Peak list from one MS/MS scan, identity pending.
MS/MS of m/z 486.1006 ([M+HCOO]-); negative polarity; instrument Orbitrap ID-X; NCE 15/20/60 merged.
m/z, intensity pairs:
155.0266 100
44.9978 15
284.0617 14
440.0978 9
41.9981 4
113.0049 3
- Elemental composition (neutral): C21H20ClN5O2S
- Connectivity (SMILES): Cc1cc(C)c(OCC(=O)NCc2ccc(-c3nn4c(C)nnc4s3)cc2)c(Cl)c1
- What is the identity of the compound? 2-(2-chloro-4,6-dimethylphenoxy)-N-[4-(3-methyl[1,2,4]triazolo[3,4-b][1,3,4]thiadiazol-6-yl)benzyl]acetamide
